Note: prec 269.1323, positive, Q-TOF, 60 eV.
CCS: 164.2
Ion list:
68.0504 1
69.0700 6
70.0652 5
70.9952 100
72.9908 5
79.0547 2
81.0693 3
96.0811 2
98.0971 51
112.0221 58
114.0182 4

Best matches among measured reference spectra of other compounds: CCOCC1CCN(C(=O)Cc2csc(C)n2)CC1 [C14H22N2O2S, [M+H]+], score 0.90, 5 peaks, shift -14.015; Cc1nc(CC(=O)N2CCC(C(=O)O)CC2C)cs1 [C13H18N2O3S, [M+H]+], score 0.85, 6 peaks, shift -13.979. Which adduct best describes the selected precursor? [M+H]+. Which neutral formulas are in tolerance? C13H20N2O2S (+1.8 ppm), C12H25ClO2S (-5.1 ppm), C15H18F2O2 (-9.2 ppm); 18 CHNOPSFCl formulas within 10 ppm. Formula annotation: C13H20N2O2S. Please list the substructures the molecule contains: amide, methoxy, piperidine, thiazole. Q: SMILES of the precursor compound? COCC1CCN(C(=O)Cc2csc(C)n2)CC1. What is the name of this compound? 1-[4-(methoxymethyl)piperidin-1-yl]-2-(2-methyl-1,3-thiazol-4-yl)ethan-1-one.
